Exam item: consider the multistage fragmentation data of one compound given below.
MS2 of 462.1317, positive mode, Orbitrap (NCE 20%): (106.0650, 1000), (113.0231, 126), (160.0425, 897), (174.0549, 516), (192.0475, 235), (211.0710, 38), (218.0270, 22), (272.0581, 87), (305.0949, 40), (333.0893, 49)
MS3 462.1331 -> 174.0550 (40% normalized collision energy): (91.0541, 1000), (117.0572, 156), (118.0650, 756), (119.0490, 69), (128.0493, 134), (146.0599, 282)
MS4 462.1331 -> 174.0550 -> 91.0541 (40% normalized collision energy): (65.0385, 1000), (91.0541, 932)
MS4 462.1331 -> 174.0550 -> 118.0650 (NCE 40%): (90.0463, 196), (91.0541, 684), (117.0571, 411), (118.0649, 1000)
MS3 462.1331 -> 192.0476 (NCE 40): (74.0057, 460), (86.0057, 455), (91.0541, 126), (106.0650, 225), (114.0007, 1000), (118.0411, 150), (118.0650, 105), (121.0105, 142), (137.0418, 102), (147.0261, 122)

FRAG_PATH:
C21H24N3O7S+ -(C11H16N2O5S)-> C10H8NO2+ -(C3HNO2)-> C7H7+
C21H24N3O7S+ -(C11H16N2O5S)-> C10H8NO2+ -(C2O2)-> C8H8N+
C21H24N3O7S+ -(C11H14N2O6)-> C10H10NOS+
{"adduct": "[M+H]+", "formula": "C21H23N3O7S", "smiles": "Cc1oc(=O)oc1COC(=O)C1N2C(=O)C(NC(=O)C(N)c3ccccc3)C2SC1(C)C", "name": "Lenampicillin"}
